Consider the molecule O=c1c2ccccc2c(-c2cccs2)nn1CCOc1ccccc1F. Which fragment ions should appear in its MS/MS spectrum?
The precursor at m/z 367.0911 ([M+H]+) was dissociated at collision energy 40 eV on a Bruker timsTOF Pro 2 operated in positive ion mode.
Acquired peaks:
+++ over 30%: [255.059 [C14H11N2OS+], 238.033, 222.079, 130.030]
++ 5 to 30%: [240.035 [C13H8N2OS+], 239.030, 228.047, 221.072, 214.033, 210.038, 181.053, 153.058]
CCS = 182.0
